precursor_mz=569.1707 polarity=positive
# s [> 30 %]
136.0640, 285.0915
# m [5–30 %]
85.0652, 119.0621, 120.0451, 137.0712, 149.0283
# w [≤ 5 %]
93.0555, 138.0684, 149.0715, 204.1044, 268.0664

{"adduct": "[2M+H]+", "formula": "C12H16N2O4S", "fragments": "136.0640 C7H8N2O+, 120.0451 C7H6NO+, 85.0652 C5H9O+", "groups": "amide; aniline nitrogen; sulfonamide; benzene ring", "smiles": "c1cc(C(N)=O)ccc1NS(=O)(=O)CC1CCCO1", "instrument": "Bruker timsTOF Pro 2", "collision_energy": "stepped 20/40/60 eV", "ccs": "223.7"}
